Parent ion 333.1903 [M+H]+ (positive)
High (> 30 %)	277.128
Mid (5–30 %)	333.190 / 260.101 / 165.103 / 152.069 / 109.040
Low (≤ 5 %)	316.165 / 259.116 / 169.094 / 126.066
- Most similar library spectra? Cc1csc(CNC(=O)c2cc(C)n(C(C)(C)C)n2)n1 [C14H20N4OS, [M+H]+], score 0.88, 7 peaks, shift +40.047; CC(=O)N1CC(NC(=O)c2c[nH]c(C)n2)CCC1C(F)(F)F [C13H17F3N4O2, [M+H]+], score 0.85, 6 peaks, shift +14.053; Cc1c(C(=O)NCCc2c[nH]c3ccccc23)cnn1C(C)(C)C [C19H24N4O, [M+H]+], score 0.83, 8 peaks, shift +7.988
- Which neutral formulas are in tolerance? C15H23F3N4O (+1.9 ppm), C13H20N10O (+2.6 ppm), C9H25FN6O6 (+3.2 ppm), C10H24N10OS (-7.5 ppm); 28 CHNOPSFCl formulas within 10 ppm
- Top-ranked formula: C15H23F3N4O
- Fragmentation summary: 277.128 C11H16F3N4O+, 260.101 C11H13F3N3O+, 165.103 C9H13N2O+, 152.069 C6H9F3N+, 109.040 C5H5N2O+
- Groups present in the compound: amide; primary amine; piperidine; pyrazole; trifluoromethyl
- Any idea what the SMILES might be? Cc1cc(C(=O)N2CC(N)CCC2C(F)(F)F)nn1C(C)(C)C
- MS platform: Bruker timsTOF Pro 2
- Which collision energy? 20 eV
- Collision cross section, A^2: 176.0
